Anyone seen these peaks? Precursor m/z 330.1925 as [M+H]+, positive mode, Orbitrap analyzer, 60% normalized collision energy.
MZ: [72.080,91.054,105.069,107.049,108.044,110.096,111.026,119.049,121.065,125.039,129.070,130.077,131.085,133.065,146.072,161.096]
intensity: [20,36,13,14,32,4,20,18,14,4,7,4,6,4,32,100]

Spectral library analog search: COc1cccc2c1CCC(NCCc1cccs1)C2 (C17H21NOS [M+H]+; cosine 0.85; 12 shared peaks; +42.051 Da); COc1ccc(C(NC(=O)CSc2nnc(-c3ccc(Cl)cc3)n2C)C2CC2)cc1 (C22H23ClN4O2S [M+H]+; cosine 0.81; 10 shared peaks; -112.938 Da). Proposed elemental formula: C17H23N5O2. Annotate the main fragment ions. 110.096 C7H12N+; 108.044 C6H6NO+; 107.049 C7H7O+; 72.080 C4H10N+. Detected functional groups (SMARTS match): imide; urea; piperidine; pyrimidine. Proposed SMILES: CCc1cnc(N2CCC(N3CC(=O)N(C4CC4)C3=O)CC2)nc1. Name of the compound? 3-cyclopropyl-1-[1-(5-ethylpyrimidin-2-yl)piperidin-4-yl]imidazolidine-2,4-dione.
